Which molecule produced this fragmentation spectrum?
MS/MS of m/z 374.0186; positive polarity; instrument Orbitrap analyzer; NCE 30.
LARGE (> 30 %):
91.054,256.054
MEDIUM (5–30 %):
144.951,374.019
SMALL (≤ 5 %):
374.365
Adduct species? [M+H]+. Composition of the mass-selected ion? C17H13ClN3OS2+. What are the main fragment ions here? 256.054 C13H10N3OS+; 144.951 C5H2ClOS+; 91.054 C7H7+. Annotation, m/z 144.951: C5H2ClOS+. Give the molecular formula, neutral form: C17H12ClN3OS2. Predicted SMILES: Clc1ccc(C(=O)c2sc(NCc3ccccc3)c(C#N)c2N)s1.
